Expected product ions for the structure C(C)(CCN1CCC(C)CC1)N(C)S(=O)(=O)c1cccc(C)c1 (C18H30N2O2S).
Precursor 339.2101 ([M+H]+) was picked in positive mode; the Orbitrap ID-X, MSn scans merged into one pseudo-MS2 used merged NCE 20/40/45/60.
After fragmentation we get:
42.034	10	C2H4N+
44.050	11	C2H6N+
65.039	10	C5H5+
69.070	15	C5H9+
70.065	27	C4H8N+
91.054	19	C7H7+
109.065	11
112.112	100	C7H14N+
154.159	20	C10H20N+
155.016	7	C7H7O2S+
212.074	8	C10H14NO2S+
339.210	45	C18H31N2O2S+
